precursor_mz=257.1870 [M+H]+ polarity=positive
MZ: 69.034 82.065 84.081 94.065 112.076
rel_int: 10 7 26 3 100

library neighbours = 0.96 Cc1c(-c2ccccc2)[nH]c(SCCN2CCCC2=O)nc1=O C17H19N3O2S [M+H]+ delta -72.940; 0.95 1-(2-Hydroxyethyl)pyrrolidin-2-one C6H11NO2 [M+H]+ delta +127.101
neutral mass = 256.1787
candidate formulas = C13H24N2O3 (+4.0 ppm), C11H21FN6 (-5.7 ppm), C13H24F4 (-6.6 ppm)
formula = C13H24N2O3
fragments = 112.076 C6H10NO+; 84.081 C5H10N+; 82.065 C5H8N+; 69.034 C4H5O+
smiles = O(C)CC1CC(OC)CN1CCN1CCCC1=O
instrument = Bruker timsTOF Pro 2
collision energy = 60 eV
ccs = 154.6
